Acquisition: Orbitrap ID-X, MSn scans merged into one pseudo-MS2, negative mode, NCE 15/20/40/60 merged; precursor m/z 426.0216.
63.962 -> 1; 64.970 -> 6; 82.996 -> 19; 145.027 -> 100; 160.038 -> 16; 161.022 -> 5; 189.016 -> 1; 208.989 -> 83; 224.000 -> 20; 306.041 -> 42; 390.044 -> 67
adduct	[M+Cl]-
candidate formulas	C16H16F3NO3S2 (-0.4 ppm), C11H22NO8PS2 (-0.6 ppm), C18H15Cl2F4N (+1.1 ppm), C10H19Cl2F4N3O2S (+2.8 ppm), C17H12F2N3O4P (-2.9 ppm); 93 CHNOPSFCl formulas within 5 ppm
formula	C16H16F3NO3S2
fragments	390.044 C16H15F3NO3S2-; 306.041 C12H11F3NO3S-; 224.000 C7H5F3NO2S-; 208.989 C7H4F3O2S-; 145.027 C7H4F3-
neutral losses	ClH (hydrogen chloride) to 390.044
groups	alcohol; sulfonamide; benzene ring; thiophene; trifluoromethyl
smiles	FC(F)(F)c1cccc(S(=O)(=O)NCC(O)(c2cccs2)C2CC2)c1
